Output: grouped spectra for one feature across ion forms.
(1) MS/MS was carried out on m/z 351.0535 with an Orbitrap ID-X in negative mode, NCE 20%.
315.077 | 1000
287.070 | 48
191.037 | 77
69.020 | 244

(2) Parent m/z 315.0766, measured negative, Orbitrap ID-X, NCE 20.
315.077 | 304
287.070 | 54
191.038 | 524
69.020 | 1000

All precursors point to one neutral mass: 316.0841 from 351.0535 as [M+Cl]-; 316.0839 from 315.0766 as [M-H]-.
- Formula: C14H13ClN6O
- For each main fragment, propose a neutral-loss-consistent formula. from the [M+Cl]- precursor, 315.077 C14H12ClN6O-; 191.037 C10H8ClN2-; 69.020 CHN4-
- Any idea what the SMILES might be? O=C(CCn1cnnn1)Nc1cc(-n2cccc2)ccc1Cl
